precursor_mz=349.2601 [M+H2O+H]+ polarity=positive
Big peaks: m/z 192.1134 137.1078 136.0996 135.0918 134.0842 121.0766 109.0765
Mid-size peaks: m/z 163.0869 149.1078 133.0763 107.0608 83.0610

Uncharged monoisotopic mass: 330.2420. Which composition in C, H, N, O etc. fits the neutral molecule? C19H30N4O. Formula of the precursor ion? C19H33N4O2+. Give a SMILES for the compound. Cn1ccnc1C1N(C(=O)NCC(C)(C)C2=CCCC2)CC1(C)C. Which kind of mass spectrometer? Bruker timsTOF Pro 2. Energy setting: 60 eV. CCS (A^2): 191.4.
